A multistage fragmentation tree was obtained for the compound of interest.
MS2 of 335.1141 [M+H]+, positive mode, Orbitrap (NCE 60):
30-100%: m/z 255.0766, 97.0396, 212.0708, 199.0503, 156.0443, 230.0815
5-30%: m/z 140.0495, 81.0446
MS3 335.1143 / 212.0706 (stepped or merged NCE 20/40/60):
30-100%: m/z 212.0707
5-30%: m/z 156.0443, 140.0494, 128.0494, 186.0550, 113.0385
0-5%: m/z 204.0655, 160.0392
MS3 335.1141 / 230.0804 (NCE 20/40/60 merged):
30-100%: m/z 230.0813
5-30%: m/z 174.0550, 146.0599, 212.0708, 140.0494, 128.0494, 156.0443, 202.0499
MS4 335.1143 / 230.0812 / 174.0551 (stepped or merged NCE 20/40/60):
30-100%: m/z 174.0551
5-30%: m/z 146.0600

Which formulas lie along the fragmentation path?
C18H15N4O3+, minus C5H5N3O gives C13H10NO2+
1. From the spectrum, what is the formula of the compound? C18H14N4O3
2. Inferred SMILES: C(=O)(Nc1cccc(-c2ccc3c(c2)OCCO3)n1)c1cnccn1
